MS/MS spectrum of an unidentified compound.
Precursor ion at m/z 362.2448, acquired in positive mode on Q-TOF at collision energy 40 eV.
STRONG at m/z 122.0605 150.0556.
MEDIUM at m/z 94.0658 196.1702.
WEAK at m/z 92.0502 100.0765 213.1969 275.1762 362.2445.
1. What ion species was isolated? [M+H]+
2. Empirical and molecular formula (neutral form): C20H31N3O3
3. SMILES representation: Cc1ccn(CC(=O)NCC2(CN3CCOCC3)CCCCC2)c(=O)c1
